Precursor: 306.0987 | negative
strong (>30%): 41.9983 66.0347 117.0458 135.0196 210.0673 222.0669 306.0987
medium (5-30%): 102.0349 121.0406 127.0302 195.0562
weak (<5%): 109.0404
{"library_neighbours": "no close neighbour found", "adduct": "[M-H]-", "candidate_formulas": "C7H19ClFN5O5 (+0.3 ppm), C15H17NO6 (+1.3 ppm), C12H18FNO7 (-2.5 ppm), C16H13N5O2 (-3.1 ppm), C8H15ClFN9O (-4.0 ppm); 20 CHNOPSFCl formulas within 5 ppm", "formula": "C16H13N5O2", "fragments": "222.0669 C13H8N3O-, 210.0673 C12H8N3O-, 195.0562 C12H7N2O-, 121.0406 C6H5N2O-, 117.0458 C7H5N2-, 102.0349 C7H4N-, 66.0347 C4H4N-, 41.9983 CNO-", "smiles": "Cc1nc(Cn2cccc2C(=O)Nc2cccc(C#N)c2)no1", "instrument": "Orbitrap ID-X, MSn scans merged into one pseudo-MS2", "collision_energy": "merged NCE 20/30/40/60"}
